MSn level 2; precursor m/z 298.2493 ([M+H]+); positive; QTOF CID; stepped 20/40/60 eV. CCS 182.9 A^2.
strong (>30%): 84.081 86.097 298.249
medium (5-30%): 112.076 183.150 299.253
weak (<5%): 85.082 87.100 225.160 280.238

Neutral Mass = 297.2416
Formula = C16H31N3O2
Fragments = 225.160 C12H21N2O2+; 183.150 C10H19N2O+; 112.076 C6H10NO+; 86.097 C5H12N+; 84.081 C5H10N+
Groups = amide, alcohol, tertiary amine, piperazine
Smiles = CN(CC(=O)N1CCN(CC(O)C(C)(C)C)CC1)C1CC1
